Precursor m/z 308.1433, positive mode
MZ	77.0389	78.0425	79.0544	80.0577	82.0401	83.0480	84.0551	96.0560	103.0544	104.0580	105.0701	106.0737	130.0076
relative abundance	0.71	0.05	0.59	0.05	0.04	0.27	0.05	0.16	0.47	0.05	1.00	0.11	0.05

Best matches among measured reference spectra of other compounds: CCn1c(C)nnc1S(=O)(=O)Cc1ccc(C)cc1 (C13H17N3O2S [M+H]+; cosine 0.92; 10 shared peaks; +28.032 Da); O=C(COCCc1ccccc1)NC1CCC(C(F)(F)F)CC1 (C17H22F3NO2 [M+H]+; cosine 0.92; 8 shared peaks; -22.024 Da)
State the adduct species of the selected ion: [M+H]+
Which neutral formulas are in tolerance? C15H21N3O2S (+1.9 ppm), C12H19F6NO (-3.5 ppm), C12H23Cl2N5 (+9.7 ppm); 32 CHNOPSFCl formulas within 10 ppm
Which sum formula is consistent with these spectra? C15H21N3O2S
Give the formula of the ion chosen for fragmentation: C15H22N3O2S+
For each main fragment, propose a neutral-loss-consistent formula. 130.0076 C3H4N3OS+; 105.0701 C8H9+; 103.0544 C8H7+; 96.0560 C4H6N3+; 82.0401 C3H4N3+; 79.0544 C6H7+; 77.0389 C6H5+
Informative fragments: 77.0389 = phenyl
How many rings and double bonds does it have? 7
2D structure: CC(C)Cn1nccc1NS(=O)(=O)CCc1ccccc1
Known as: N-[1-(2-methylpropyl)-1H-pyrazol-5-yl]-2-phenylethane-1-sulfonamide
Instrument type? Bruker timsTOF Pro 2
CE: 60 eV
Collision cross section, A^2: 166.9
